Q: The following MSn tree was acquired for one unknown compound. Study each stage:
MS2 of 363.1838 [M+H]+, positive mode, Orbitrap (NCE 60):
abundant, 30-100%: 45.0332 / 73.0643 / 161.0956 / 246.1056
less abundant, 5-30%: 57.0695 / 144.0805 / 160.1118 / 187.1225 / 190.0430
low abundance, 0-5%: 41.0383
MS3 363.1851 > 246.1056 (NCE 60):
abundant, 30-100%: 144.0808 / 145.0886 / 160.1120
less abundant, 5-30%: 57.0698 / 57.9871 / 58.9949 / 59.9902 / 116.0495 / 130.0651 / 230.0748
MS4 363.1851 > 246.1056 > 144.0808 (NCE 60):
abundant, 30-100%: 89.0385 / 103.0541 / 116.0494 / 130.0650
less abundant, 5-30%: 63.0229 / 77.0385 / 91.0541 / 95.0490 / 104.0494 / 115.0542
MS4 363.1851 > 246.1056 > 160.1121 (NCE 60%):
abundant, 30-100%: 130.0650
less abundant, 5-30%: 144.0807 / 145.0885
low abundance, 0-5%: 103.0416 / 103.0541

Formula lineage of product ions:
C18H27N4O2S+ -(C5H11NO2)-> C13H16N3S+
Formula: C18H26N4O2S
Smiles: c1cc(C(C)(C)C)ccc1-c1nnc(SCC(N)=O)n1CCCOC
Name: 2-[[5-(4-tert-butylphenyl)-4-(3-methoxypropyl)-1,2,4-triazol-3-yl]sulfanyl]acetamide
